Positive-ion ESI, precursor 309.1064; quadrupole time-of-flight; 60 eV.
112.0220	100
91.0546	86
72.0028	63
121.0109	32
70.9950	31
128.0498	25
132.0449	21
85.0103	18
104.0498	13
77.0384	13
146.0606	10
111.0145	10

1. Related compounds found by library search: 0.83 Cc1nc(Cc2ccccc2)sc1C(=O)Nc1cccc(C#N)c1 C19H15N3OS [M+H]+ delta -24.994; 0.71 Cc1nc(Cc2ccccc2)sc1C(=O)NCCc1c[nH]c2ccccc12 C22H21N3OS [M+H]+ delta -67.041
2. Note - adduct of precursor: [M+H]+
3. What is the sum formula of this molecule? C18H16N2OS
4. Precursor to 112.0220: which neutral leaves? C13H11NO
5. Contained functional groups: amide, benzene ring, thiazole
6. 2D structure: C(=O)(Nc1ccccc1)c1sc(Cc2ccccc2)nc1C
